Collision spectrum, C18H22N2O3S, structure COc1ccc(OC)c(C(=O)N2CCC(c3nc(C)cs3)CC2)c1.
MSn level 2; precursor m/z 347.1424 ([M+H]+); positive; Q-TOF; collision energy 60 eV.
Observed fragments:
```
77.0393=58
79.0184=16
79.0550=8
92.0263=33
94.0420=14
105.0343=2
107.0135=42
107.0497=32
109.0653=11
122.0369=100
135.0082=7
135.0561=3
150.0321=47
165.0554=61
```
Ion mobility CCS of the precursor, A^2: 178.6
